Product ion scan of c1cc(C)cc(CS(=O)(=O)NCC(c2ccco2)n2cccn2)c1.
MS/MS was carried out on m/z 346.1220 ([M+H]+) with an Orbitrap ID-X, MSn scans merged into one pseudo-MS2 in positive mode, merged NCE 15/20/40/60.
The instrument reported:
dominant (>30%): 105.070 [C8H9+],214.123
intermediate (5-30%): 51.023 [C4H3+],77.038 [C6H5+],79.054 [C6H7+],95.049 [C6H7O+],103.054 [C8H7+],278.085 [C14H16NO3S+]
minor (<5%): 69.044 [C3H5N2+],128.062,171.080,185.096
